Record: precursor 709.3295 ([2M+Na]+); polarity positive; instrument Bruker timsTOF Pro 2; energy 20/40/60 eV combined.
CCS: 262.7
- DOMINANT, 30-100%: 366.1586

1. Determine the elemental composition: C19H22FN3O2
